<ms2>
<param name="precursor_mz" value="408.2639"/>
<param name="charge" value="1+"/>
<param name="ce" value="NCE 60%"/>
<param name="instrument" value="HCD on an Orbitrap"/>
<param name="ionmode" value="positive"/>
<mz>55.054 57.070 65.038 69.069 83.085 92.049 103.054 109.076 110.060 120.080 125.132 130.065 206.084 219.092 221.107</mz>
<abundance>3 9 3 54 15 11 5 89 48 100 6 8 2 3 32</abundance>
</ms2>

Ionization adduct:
[M+H]+
What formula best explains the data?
C25H33N3O2
Report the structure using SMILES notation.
c1cccc(CC(NC(=O)C2CCC(C(C)C)CC2)C(=O)NCc2ccccn2)c1
